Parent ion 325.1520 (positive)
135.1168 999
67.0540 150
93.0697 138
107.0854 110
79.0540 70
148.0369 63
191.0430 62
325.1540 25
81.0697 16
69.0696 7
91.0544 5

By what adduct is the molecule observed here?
[M+H]+
Monoisotopic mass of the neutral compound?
324.1449
Candidate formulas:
C17H19F3N2O (-0.7 ppm), C15H24N4S2 (+1.5 ppm), C14H20N4O5 (+4.2 ppm), C12H22F2N4O2S (+4.8 ppm); 20 CHNOPSFCl formulas within 5 ppm
Which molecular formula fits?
C17H19F3N2O
What's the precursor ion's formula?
C17H20F3N2O+
Which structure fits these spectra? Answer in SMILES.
O=C(Nc1ccc(F)c(F)c1F)NC12CC3CC(CC(C3)C1)C2
Instrument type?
Orbitrap ID-X
Which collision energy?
45% (normalized)
